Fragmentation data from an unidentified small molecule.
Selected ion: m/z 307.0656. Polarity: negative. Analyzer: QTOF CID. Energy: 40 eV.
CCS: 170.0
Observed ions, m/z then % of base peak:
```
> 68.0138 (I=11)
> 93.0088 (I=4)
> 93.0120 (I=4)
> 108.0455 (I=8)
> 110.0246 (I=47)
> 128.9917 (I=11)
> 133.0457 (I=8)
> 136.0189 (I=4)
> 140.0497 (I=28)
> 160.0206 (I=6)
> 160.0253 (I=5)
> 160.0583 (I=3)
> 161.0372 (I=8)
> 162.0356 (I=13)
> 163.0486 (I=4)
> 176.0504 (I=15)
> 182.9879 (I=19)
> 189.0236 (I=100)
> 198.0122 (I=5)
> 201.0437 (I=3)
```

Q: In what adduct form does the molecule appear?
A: [M-H]-
Q: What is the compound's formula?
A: C15H14ClFN2O2
Q: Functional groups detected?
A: amide; benzene ring; aryl fluoride; aryl chloride
Q: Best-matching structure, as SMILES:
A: CC(NC(=O)c1conc1C1CC1)c1ccc(F)cc1Cl
